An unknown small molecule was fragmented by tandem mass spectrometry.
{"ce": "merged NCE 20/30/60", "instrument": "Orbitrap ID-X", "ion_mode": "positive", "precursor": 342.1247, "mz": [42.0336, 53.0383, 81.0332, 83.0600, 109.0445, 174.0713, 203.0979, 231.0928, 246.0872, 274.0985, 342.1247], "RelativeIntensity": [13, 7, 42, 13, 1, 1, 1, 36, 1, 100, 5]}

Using [M+H]+, the arithmetic 342.1247 - 1.0073 gives 341.1174 Da for M.
Taking C18H16FN3O3 from the 33 candidates at 5 ppm (-0.4 ppm error, RDBE 12).
Here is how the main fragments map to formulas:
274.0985 C14H13FN3O2+, loss of C4H4O
231.0928 C13H12FN2O+, loss of C5H5NO2
83.0600 C4H7N2+, loss of C14H10FNO3
81.0332 C5H5O+, loss of C13H12FN3O2
53.0383 C4H5+, loss of C14H12FN3O3
42.0336 C2H4N+, loss of C16H13FN2O3
Formula C18H16FN3O3 - structure CN1C(=O)NC(c2ccc(F)cc2)C2=C1CN(Cc1ccco1)C2=O.
